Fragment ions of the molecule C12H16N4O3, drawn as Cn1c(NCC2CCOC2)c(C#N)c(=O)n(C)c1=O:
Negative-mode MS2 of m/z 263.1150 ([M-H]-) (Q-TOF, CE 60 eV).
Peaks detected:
No.,mz,I (%),label
1,64.008,100.0,
2,65.015,9.0,
3,65.999,4.1,
4,79.031,10.3,
5,149.071,6.4,
6,150.031,12.4,C6H4N3O2-
7,177.042,18.3,C7H5N4O2-
